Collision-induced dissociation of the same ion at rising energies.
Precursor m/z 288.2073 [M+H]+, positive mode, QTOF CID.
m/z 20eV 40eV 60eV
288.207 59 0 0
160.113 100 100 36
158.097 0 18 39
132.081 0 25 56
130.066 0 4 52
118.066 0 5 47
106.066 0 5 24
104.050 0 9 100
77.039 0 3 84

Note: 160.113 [C11H14N+] is the top peak at low CE, replaced by 104.050 [C7H6N+] once the energy is high.
1. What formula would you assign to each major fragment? 160.113 C11H14N+; 158.097 C11H12N+; 132.081 C9H10N+; 130.066 C9H8N+; 118.066 C8H8N+; 106.066 C7H8N+; 104.050 C7H6N+; 77.039 C6H5+
2. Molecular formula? C17H25N3O
3. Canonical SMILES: CC1(C)CNC(=O)C1NCC1CCCN1c1ccccc1
4. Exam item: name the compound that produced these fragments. 4,4-dimethyl-3-({[(2S)-1-phenylpyrrolidin-2-yl]methyl}amino)pyrrolidin-2-one
